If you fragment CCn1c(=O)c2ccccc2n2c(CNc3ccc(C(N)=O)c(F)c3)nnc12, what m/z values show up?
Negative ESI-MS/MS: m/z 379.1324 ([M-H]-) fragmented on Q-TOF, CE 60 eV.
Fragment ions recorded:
tall, > 30 %: 185.0471 [C9H5N4O-]. medium, 5–30 %: 66.0104 / 69.0465 / 117.0460 [C7H5N2-] / 142.0409. short, ≤ 5 %: 156.0444.
